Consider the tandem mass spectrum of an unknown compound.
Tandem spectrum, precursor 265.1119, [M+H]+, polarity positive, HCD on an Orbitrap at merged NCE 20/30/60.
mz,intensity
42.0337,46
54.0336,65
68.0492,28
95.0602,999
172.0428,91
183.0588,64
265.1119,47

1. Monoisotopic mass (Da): 264.1045
2. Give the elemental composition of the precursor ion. C12H17N4OS+
3. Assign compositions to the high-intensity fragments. 183.0588 C8H11N2OS+; 95.0602 C5H7N2+; 42.0337 C2H4N+
4. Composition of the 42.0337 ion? C2H4N+
5. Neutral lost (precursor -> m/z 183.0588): C4H6N2
6. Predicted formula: C12H16N4OS
7. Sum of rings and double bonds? 7
8. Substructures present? amide, pyrazole, thiazole
9. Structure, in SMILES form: n1(C)cc(CNC(=O)c2csc(C(C)C)n2)cn1
10. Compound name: N-[(1-methyl-1H-pyrazol-4-yl)methyl]-2-(propan-2-yl)-1,3-thiazole-4-carboxamide
